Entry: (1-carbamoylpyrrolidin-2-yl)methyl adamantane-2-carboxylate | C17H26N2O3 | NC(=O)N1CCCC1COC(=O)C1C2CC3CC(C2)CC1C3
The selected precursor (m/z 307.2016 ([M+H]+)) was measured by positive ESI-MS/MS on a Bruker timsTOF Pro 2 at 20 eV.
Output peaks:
<peaks>
[145.0977, 100]
[127.0872, 90]
[135.1174, 75]
[307.2020, 59]
[163.1121, 20]
</peaks>
Collision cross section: 176.9
